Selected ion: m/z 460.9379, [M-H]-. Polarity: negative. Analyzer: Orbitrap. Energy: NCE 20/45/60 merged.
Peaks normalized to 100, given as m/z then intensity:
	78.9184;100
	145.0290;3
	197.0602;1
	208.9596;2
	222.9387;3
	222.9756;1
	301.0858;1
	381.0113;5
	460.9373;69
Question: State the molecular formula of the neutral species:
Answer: C20H16Br2O3
Question: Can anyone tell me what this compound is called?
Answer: Histone Acetyltransferase Inhibitor II
Question: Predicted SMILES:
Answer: C1(=Cc2ccc(O)c(Br)c2)CCCC(=Cc2ccc(O)c(Br)c2)C1=O
